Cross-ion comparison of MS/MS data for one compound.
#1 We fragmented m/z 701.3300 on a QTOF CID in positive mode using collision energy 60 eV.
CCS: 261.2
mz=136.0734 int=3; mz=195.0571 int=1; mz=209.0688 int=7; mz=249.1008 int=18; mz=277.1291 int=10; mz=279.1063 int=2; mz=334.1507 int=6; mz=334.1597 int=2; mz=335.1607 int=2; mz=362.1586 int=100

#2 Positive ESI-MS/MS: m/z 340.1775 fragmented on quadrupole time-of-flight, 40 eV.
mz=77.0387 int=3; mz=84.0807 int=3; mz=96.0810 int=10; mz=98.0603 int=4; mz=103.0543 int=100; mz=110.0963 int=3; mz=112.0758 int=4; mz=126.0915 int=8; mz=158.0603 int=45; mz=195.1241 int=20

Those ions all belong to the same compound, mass 339.1704 from 701.3300 as [2M+Na]+; 339.1702 from 340.1775 as [M+H]+.
What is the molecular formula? C18H21N5O2
Identify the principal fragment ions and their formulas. from the [M+H]+ precursor, 195.1241 C9H15N4O+, 158.0603 C10H8NO+, 126.0915 C7H12NO+, 98.0603 C5H8NO+, 96.0810 C6H10N+
Structure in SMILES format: OC1(Cn2ccnn2)CCCN(Cc2ncc(-c3ccccc3)o2)C1
